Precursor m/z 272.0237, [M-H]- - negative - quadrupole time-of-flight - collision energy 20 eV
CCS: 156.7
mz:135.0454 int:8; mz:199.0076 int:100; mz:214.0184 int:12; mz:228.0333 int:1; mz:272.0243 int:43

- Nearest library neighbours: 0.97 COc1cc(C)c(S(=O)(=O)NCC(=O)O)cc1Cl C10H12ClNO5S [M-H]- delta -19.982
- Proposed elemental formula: C10H11NO6S
- PRECURSOR_FORMULA: C10H10NO6S-
- Which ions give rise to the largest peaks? 214.0184 C8H8NO4S-, 199.0076 C8H7O4S-, 135.0454 C8H7O2-
- Moieties: carboxylic acid; sulfonamide; benzene ring
- Resolved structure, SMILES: Cc1cc2c(cc1S(=O)(=O)NCC(=O)O)OCO2
